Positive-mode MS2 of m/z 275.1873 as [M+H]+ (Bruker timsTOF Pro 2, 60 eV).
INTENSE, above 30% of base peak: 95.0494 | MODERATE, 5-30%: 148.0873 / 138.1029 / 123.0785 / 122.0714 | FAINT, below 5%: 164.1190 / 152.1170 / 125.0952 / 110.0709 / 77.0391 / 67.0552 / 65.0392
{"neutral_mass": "274.1794", "precursor_ion": "C15H23N4O+", "fragments": "148.0873 C8H10N3+; 138.1029 C7H12N3+; 95.0494 C6H7O+", "formula": "C15H22N4O", "rdbe": "7", "groups": "secondary amine; furan", "smiles": "Cc1ccc(CNC2CCc3nc(C(C)C)nn3C2)o1"}
